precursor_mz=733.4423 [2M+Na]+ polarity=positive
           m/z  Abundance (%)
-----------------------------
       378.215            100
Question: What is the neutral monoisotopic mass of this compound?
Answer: 355.2260
Question: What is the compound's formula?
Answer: C21H29N3O2
Question: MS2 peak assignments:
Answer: 378.215 C21H29N3NaO2+
Question: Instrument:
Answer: Bruker timsTOF Pro 2
Question: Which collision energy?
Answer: stepped 20/40/60 eV
Question: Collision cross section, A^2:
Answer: 271.6
